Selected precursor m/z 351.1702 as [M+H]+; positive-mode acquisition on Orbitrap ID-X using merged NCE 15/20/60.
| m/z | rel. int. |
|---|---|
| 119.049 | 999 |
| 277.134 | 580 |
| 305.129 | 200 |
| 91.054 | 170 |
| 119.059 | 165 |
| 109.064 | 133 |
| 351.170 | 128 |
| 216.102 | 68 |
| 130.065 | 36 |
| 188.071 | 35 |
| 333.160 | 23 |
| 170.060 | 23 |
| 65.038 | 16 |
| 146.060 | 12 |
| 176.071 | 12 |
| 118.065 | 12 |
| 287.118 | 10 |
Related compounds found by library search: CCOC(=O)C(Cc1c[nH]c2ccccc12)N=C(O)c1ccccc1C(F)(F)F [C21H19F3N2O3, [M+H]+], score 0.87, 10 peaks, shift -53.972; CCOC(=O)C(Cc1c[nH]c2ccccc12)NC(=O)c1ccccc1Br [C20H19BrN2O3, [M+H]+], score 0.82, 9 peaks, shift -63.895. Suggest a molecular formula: C21H22N2O3. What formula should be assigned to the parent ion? C21H23N2O3+. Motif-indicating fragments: 130.065 = indolylmethyl (quinolinium). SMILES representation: CCOC(=O)C(Cc1c[nH]c2ccccc12)NC(=O)c1ccc(C)cc1.
